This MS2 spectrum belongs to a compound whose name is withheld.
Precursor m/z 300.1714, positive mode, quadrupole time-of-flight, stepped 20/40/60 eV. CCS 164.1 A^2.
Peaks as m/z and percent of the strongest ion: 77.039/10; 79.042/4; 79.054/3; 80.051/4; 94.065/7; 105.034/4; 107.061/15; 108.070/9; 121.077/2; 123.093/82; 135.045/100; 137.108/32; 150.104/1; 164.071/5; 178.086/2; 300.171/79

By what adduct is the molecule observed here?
[M+H]+
What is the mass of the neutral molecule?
299.1634
Which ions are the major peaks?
137.108 C8H13N2+; 135.045 C8H7O2+; 123.093 C7H11N2+
Which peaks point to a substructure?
135.045 = methylenedioxybenzyl or methoxybenzoyl; 77.039 = phenyl
Formula:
C17H21N3O2
Please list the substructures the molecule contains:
tertiary amine, aniline nitrogen, benzene ring, pyridine
Name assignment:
3-({[(1,3-dioxaindan-5-yl)methyl](methyl)amino}methyl)-N,N-dimethylpyridin-4-amine
Structure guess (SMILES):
CN(Cc1ccc2c(c1)OCO2)Cc1cnccc1N(C)C
